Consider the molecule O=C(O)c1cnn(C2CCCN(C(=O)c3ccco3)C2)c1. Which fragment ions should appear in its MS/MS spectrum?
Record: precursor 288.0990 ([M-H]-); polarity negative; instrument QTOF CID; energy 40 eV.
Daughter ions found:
# below 5%
202.098, 196.092, 130.055, 105.036, 93.000, 77.041
# 5-30%
176.075, 133.041, 119.060, 117.047
# above 30% of base peak
67.031
